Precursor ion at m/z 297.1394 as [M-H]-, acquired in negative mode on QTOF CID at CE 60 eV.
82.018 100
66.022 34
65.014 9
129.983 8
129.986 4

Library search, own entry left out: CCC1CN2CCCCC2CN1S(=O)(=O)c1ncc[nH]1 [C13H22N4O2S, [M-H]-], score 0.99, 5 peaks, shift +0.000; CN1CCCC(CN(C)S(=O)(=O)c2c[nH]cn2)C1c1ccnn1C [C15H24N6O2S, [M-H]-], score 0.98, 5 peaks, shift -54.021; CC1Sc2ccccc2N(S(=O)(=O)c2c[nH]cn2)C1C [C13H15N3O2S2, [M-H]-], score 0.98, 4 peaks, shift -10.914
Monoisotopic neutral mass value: 298.1463
Which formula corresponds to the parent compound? C13H22N4O2S
State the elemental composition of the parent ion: C13H21N4O2S-
Major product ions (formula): 129.983 C3H2N2O2S-, 66.022 C3H2N2-, 65.014 C3HN2-
Give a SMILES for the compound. C1CCCN(CC2CCCN2S(=O)(=O)c2ncc[nH]2)C1
